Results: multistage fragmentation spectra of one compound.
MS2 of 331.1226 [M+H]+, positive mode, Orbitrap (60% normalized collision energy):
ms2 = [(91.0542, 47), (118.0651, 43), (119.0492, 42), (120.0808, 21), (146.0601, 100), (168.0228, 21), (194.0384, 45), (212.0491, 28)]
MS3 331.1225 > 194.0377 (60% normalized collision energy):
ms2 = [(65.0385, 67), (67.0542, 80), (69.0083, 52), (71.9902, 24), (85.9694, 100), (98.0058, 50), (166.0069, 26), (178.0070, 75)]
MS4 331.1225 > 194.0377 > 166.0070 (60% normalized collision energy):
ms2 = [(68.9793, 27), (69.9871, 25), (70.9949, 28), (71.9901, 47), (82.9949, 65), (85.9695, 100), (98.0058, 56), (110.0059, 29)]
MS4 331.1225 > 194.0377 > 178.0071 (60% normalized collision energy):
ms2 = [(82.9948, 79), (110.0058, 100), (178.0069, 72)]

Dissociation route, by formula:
C16H19N4O2S+ -(C8H11NO)-> C8H8N3OS+ -(C2H4)-> C6H4N3OS+
C16H19N4O2S+ -(C8H11NO)-> C8H8N3OS+ -(CH4)-> C7H4N3OS+
Q: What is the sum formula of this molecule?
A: C16H18N4O2S
Q: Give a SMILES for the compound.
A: c12ccccc1CN(C(=O)Nc1nnc(C3CCOCC3)s1)C2
